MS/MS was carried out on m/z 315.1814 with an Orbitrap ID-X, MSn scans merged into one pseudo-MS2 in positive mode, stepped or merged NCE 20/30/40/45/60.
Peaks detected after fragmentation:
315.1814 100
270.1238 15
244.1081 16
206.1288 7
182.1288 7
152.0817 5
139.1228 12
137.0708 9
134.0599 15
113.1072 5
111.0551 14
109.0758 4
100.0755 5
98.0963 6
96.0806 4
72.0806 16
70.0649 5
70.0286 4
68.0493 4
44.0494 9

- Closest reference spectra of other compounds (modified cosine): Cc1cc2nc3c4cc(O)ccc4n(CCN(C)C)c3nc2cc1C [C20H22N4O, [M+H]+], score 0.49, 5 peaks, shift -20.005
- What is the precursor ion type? [M+H]+
- State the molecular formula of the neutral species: C17H22N4O2
- Which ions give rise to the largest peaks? 270.1238 C15H16N3O2+; 244.1081 C13H14N3O2+; 98.0963 C6H12N+; 72.0806 C4H10N+; 44.0494 C2H6N+
- Can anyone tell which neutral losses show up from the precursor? C2H7N (dimethylamine or ethylamine) to 270.1238
- Structure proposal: CCN1CCN(c2cc(=O)n(-c3cccc(C)c3)c(=O)[nH]2)CC1
